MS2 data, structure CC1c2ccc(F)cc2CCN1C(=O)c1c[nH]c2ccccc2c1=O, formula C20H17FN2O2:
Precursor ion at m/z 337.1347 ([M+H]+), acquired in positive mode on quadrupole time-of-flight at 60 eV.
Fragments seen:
89.040 / 23
109.046 / 29 [C7H6F+]
116.050 / 100
128.050 / 19
144.045 / 57
149.077 / 20 [C10H10F+]
172.040 / 87 [C10H6NO2+]
CCS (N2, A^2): 179.4
